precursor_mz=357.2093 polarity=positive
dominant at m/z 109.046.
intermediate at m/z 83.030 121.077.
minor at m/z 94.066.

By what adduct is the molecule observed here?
[M+H]+
Uncharged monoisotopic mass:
356.2012
Which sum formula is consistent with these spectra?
C20H25FN4O
Key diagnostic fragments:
109.046 = fluorobenzyl
Which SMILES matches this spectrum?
O=C(NC1CCN(Cc2ccc(F)cc2)CC1)C1CCCc2[nH]ncc21
Which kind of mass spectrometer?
Bruker timsTOF Pro 2
Collision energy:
60 eV
CCS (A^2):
188.3
